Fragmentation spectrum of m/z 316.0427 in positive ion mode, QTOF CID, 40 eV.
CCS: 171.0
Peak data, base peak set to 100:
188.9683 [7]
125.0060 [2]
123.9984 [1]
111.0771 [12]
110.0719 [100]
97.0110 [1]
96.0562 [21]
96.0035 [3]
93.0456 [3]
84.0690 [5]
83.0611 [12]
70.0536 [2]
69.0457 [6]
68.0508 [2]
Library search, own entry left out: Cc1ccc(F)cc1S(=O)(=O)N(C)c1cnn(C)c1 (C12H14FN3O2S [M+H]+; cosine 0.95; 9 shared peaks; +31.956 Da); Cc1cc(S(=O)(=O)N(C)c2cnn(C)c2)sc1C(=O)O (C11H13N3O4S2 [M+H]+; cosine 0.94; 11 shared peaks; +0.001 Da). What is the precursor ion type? [M+H]+. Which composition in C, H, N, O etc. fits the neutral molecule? C11H13N3O4S2. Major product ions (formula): 188.9683 C6H5O3S2+, 110.0719 C5H8N3+, 96.0562 C4H6N3+, 93.0456 C5H5N2+, 83.0611 C4H7N2+, 69.0457 C3H5N2+. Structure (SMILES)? Cc1sc(C(=O)O)cc1S(=O)(=O)N(C)c1cnn(C)c1. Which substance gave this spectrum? 5-methyl-4-[methyl(1-methyl-1H-pyrazol-4-yl)sulfamoyl]thiophene-2-carboxylic acid.
